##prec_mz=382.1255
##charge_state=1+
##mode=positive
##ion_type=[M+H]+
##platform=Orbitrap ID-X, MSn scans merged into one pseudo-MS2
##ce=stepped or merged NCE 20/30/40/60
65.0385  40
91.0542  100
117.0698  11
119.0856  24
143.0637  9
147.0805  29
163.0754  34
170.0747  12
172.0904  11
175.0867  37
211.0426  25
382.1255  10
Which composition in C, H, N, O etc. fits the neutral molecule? C17H23N3O3S2. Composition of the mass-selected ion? C17H24N3O3S2+. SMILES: C(NS(=O)(=O)c1ccc2c(c1)CC(C)(C)O2)c1nnc(C(C)(C)C)s1.
